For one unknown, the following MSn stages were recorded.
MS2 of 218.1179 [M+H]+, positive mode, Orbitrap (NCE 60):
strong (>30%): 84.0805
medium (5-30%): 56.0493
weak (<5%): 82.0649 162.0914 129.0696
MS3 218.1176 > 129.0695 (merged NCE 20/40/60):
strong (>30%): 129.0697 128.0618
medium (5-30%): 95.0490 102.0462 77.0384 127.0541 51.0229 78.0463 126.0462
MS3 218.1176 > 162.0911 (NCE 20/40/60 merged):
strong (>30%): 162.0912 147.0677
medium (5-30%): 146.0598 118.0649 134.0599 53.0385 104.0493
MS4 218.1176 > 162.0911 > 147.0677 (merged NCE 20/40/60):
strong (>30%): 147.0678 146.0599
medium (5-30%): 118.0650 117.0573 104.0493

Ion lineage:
C13H16NO2+ -(C3H7NO2)-> C10H9+
C13H16NO2+ -(C3H4O)-> C10H12NO+ -(CH3)-> C9H9NO+
formula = C13H15NO2
class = Organoheterocyclic compounds / Indolizidines
smiles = C1CCCC2N1C1C=CC3=CC(=O)OC32C1
